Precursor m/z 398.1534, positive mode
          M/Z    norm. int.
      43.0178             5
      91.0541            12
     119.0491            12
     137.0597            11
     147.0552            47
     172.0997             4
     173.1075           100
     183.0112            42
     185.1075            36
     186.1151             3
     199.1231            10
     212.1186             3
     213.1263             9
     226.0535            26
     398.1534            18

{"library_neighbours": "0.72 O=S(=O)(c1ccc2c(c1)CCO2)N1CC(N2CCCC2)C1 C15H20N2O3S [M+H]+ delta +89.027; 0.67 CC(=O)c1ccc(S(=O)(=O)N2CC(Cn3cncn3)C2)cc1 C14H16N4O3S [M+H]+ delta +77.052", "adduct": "[M+H]+", "candidate_formulas": "C21H23N3O3S (+0.3 ppm), C9H23F4N9S2 (+1.8 ppm), C18H21F2N3O5 (+3.0 ppm), C16H18F3N7O2 (-3.2 ppm); 64 CHNOPSFCl formulas within 5 ppm", "formula": "C21H23N3O3S", "smiles": "CC(=O)c1ccc(S(=O)(=O)NCCn2nc(C)c(-c3ccccc3)c2C)cc1", "instrument": "Orbitrap ID-X", "collision_energy": "45% (normalized)"}
